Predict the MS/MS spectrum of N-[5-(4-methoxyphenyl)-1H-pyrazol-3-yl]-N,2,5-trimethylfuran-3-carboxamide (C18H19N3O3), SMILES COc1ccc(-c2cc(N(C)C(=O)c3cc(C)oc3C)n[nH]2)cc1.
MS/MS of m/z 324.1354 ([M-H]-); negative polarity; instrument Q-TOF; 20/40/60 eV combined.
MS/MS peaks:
dominant: 117.0349; 282.1253; 324.1359
intermediate: 118.0300; 149.0719; 172.0516; 187.0747; 202.0985; 224.0720; 251.0716; 252.0784; 266.0934; 267.1023; 309.1115
minor: 121.0297; 144.0456; 209.0712; 238.0878; 239.0962; 294.0864
CCS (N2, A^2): 184.4
